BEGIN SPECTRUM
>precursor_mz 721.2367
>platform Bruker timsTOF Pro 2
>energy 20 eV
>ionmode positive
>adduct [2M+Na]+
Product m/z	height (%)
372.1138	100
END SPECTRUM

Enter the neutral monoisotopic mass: 349.1238. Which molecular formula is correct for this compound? C17H17F2N3O3. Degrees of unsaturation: 10.
